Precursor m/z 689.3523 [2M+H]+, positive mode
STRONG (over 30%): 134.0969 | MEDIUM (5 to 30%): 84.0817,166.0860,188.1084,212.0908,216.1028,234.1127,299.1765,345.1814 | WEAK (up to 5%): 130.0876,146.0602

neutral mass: 344.1736
formula: C19H24N2O4
fragments: 345.1814 C19H25N2O4+, 299.1765 C18H23N2O2+, 134.0969 C9H12N+
smiles: Cc1cccc(N2CC(C(=O)NC3(C(=O)O)CCCC3)CC2=O)c1C
instrument: Bruker timsTOF Pro 2
collision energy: 60 eV
ccs: 259.3
